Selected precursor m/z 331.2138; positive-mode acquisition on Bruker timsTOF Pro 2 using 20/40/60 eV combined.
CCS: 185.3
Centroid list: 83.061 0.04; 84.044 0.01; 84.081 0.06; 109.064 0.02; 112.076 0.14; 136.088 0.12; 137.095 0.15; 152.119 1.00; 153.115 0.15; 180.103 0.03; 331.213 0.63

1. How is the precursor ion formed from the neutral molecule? [M+H]+
2. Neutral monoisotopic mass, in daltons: 330.2056
3. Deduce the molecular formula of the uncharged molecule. C18H26N4O2
4. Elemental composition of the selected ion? C18H27N4O2+
5. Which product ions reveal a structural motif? 84.081 = tetrahydropyridinium (piperidine type)
6. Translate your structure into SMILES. Cc1cc(NC(=O)C2CCN(C(=O)C3CC3)CC2)nc(C(C)C)n1
7. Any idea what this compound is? 1-cyclopropanecarbonyl-N-[6-methyl-2-(propan-2-yl)pyrimidin-4-yl]piperidine-4-carboxamide
